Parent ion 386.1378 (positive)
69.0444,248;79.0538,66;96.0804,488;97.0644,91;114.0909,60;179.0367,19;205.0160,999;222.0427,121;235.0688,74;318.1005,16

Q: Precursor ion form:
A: [M+H]+
Q: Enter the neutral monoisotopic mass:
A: 385.1306
Q: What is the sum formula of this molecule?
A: C19H20ClN5O2
Q: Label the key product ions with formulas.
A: 205.0160 C10H6ClN2O+; 96.0804 C6H10N+; 69.0444 C3H5N2+
Q: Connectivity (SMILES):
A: O=C(NC1CC(Cn2ccnc2)CC1O)c1cn[nH]c1-c1ccc(Cl)cc1
Q: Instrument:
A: Orbitrap ID-X
Q: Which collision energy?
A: NCE 45
